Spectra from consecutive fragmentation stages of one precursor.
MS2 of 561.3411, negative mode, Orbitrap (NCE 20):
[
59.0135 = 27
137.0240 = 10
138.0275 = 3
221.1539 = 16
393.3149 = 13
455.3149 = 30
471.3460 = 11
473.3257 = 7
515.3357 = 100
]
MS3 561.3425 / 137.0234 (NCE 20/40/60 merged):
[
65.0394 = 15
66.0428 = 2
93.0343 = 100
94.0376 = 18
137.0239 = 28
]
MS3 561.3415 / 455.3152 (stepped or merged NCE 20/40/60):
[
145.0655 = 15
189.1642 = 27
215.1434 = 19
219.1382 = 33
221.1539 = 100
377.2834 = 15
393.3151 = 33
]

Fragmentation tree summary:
C32H49O8-, minus C25H44O5 gives C7H5O3-
C32H49O8-, minus C3H6O4 gives C29H43O4-
{"adduct": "[M+HCOO]-", "formula": "C31H48O6", "smiles": "CC(=O)OC1CC2(C)C(CC(O)C3C4(C)CCC(O)C(C)C4CCC32C)C1=C(CCC=C(C)C)C(=O)O", "name": "fusidic acid", "reported_from": "Escherichia coli"}
